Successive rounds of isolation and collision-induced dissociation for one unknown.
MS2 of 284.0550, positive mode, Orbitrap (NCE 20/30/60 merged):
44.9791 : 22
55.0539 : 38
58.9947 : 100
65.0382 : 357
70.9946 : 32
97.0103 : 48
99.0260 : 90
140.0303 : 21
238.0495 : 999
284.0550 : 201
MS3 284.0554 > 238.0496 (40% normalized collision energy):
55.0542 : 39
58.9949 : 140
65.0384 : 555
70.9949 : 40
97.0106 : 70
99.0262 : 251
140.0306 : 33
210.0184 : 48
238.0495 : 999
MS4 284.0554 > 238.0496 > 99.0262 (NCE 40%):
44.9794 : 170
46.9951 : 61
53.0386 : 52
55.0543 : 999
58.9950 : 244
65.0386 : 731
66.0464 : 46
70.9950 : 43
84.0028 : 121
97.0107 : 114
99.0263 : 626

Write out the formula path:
C13H12F2NO2S+ -(CH2O2)-> C12H10F2NS+
Question: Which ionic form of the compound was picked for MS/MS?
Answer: [M+H]+
Question: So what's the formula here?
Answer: C13H11F2NO2S
Question: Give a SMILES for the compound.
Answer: CC(C)(C(=O)O)c1csc(-c2c(F)cccc2F)n1
